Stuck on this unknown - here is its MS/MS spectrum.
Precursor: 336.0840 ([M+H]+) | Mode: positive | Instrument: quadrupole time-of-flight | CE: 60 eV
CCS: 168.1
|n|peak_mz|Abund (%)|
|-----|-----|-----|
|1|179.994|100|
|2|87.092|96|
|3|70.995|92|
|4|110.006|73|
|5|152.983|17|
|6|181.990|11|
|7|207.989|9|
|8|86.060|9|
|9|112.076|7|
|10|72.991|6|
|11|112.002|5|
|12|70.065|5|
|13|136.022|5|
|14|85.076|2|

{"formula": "C15H17N3O2S2", "smiles": "CC(=O)N1CCN(C(=O)Cc2csc(-c3ccsc3)n2)CC1"}
